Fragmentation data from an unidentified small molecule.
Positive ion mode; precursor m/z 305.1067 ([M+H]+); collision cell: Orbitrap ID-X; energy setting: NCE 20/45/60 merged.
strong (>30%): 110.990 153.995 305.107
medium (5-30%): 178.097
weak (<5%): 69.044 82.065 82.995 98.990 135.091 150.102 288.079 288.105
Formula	C14H16N4O2S
Groups	amide; piperidine; thiophene; imidazole
Smiles	NC(=O)c1ccc(C(=O)N2CCC(c3ncc[nH]3)CC2)s1
